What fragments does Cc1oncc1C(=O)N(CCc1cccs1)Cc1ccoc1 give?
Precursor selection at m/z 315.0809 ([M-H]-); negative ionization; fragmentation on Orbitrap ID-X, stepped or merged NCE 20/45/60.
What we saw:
Ion m/z   rel. int.
-------------------
315.0811  999
82.0295   926
65.9981   189
205.0611  61
